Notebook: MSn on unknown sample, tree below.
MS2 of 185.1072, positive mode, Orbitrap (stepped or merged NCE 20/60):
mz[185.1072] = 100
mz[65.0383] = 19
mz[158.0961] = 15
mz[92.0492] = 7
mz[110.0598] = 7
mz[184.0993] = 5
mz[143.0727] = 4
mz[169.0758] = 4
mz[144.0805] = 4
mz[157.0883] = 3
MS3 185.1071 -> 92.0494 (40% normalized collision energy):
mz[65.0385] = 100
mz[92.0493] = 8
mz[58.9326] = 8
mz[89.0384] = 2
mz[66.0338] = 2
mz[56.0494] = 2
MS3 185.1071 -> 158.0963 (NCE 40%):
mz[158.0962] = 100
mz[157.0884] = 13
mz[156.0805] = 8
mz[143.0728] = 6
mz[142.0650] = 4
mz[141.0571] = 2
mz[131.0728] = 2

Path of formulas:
C12H13N2+ -(C6H7N)-> C6H6N+
C12H13N2+ -(CHN)-> C11H12N+
Adduct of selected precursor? [M+H]+
Give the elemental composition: C12H12N2
2D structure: c1cc(-c2ccc(C)cn2)ncc1C
State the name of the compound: 5,5'-Dimethyl-2,2'-bipyridine
